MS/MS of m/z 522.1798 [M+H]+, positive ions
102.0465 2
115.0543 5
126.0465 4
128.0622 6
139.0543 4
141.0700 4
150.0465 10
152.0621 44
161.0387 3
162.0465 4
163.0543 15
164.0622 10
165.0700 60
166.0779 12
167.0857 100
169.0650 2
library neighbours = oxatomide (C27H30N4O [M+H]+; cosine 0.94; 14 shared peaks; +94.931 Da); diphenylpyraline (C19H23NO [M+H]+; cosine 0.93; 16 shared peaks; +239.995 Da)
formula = C28H28ClN3O5
fragments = 167.0857 C13H11+; 166.0779 C13H10+; 165.0700 C13H9+; 164.0622 C13H8+; 163.0543 C13H7+; 128.0622 C10H8+; 126.0465 C10H6+; 115.0543 C9H7+
groups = carboxylic acid, amide, tertiary amine, benzene ring, piperazine, aryl chloride
smiles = O=C(O)c1cc(Cl)ccc1NC(=O)COCC(=O)N1CCN(C(c2ccccc2)c2ccccc2)CC1
instrument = Orbitrap ID-X, MSn scans merged into one pseudo-MS2
collision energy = merged NCE 15/20/40/60
